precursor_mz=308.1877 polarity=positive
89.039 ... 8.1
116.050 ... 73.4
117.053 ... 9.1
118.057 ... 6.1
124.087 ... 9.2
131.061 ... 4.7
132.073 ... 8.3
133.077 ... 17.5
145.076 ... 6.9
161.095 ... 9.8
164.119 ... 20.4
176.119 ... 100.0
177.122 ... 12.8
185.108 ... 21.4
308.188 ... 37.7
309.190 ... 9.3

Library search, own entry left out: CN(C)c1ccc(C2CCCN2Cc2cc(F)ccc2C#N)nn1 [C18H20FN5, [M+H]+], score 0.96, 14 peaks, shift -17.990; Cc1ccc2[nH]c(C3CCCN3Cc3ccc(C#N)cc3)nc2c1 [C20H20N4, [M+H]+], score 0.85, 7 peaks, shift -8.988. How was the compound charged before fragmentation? [M+H]+. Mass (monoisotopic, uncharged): 307.1797. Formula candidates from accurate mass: C18H21N5 (+2.4 ppm), C17H26ClN3 (-3.6 ppm), C14H29NO4S (-4.3 ppm), C17H25NO4 (+6.7 ppm), C12H26ClN5O2 (+9.5 ppm); 16 CHNOPSFCl formulas within 10 ppm. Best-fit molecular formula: C18H21N5. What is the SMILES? CN(C)c1ccc(C2CCCN2Cc2ccccc2C#N)nn1. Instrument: Bruker timsTOF Pro 2. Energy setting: 20/40/60 eV combined. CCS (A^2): 171.6.
